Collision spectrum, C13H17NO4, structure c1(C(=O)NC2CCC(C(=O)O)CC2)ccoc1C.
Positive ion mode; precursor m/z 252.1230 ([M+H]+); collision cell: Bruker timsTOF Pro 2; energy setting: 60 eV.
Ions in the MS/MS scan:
# high
109.0288
# mid
79.0547, 81.0702
# low
77.0394
